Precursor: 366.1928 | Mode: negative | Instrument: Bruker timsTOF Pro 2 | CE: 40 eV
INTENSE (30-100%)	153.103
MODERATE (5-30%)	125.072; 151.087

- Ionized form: [M-H]-
- State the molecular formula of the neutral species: C20H25N5O2
- Formula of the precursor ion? C20H24N5O2-
- Major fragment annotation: 153.103 C8H13N2O-; 151.087 C8H11N2O-; 125.072 C6H9N2O-
- 2D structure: O=C(NC1CC1)C1CCCN1C(=O)NCCc1cnn(-c2ccccc2)c1
